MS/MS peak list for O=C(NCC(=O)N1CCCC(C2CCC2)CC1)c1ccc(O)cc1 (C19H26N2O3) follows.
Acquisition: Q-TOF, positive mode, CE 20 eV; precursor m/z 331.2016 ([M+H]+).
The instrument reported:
```text
121.028:12
150.055:3
154.159:100
178.050:17
211.181:18
313.190:2
331.202:8
```
Collision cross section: 186.2
